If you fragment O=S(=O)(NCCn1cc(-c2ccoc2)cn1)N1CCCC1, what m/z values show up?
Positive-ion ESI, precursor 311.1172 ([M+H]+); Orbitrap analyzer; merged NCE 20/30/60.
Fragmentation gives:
high (>30%): 72.0806 [C4H10N+] / 147.0552 [C8H7N2O+] / 240.0437 [C9H10N3O3S+] | mid (5-30%): 105.0445 [C6H5N2+] / 119.0601 [C7H7N2+] / 120.0441 / 147.0788 [C8H9N3+] / 148.0868 [C8H10N3+] / 176.0820 [C9H10N3O+] / 311.1169 [C13H19N4O3S+] | low (<5%): 92.0492 / 132.0554
